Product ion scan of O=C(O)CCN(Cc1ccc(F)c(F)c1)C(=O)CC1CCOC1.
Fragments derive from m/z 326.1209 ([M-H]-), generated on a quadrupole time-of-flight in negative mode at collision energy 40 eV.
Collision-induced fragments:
peak_mz	RA	Annotation
113.0208	73	C6H3F2-
127.0341	19
140.0317	21	C7H4F2N-
214.0686	30	C10H10F2NO2-
254.1008	100	C13H14F2NO2-
CCS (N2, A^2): 186.3
